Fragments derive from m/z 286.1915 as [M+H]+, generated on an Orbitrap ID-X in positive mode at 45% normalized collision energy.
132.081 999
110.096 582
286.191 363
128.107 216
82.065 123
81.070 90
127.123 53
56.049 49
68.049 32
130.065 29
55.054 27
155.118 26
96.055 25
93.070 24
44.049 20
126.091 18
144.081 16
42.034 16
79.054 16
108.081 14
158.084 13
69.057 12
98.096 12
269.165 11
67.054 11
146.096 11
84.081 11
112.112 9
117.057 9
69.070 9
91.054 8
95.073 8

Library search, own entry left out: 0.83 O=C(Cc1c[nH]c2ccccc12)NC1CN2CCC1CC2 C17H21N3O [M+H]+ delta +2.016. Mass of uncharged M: 285.1841. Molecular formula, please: C17H23N3O. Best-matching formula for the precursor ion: C17H24N3O+. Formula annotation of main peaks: 132.081 C9H10N+, 127.123 C7H15N2+, 110.096 C7H12N+, 82.065 C5H8N+, 81.070 C6H9+, 68.049 C4H6N+, 56.049 C3H6N+. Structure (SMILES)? O=C(NC1CN2CCC1CC2)C1CCNc2ccccc21. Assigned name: N-{1-azabicyclo[2.2.2]octan-3-yl}-1,2,3,4-tetrahydroquinoline-4-carboxamide.
